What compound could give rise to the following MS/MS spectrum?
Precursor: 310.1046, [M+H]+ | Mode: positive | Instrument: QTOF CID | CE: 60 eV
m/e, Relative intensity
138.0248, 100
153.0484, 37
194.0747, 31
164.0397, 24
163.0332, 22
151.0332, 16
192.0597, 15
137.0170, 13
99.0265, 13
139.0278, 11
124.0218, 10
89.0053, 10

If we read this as [M+H]+, the neutral should be 310.1046 - 1.0073 = 309.0973 Da.
Within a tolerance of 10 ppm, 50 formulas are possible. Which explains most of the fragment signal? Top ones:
C14H19N3OS2 +1.2 ppm, 96%
C13H21ClFNO2S +2.5 ppm, 96%
C12H21FNO3PS +3.1 ppm, 96%
Fragment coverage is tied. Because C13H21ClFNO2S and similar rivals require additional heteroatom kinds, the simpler C14H19N3OS2 is chosen (+1.2 ppm; RDBE 7).
Explained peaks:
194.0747 C9H12N3S+, loss of C5H8OS
192.0597 C9H10N3S+, loss of C5H10OS
164.0397 C8H8N2S+, loss of C6H12NOS
163.0332 C8H7N2S+, loss of C6H13NOS
151.0332 C7H7N2S+, loss of C7H13NOS
99.0265 C5H7S+, loss of C9H13N3OS
89.0053 C3H5OS+, loss of C11H15N3S
Formula C14H19N3OS2 - structure Cc1nc(N(C)C2CCS(=O)CC2)c2c(C)csc2n1.
Remember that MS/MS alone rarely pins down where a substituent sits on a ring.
